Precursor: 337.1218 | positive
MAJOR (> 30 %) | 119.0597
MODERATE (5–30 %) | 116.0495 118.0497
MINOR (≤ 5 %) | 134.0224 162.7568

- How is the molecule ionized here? [M+H]+
- Exact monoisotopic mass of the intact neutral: 336.1144
- Which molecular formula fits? C16H20N2O4S
- Assign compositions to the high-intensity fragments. 116.0495 C8H6N+
- Predicted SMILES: Cc1nc(S(=O)(=O)NC2(C)CCOCC2)c(-c2ccccc2)o1
- Which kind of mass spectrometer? Bruker timsTOF Pro 2
- CE: 40 eV
- Collision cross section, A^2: 252.1
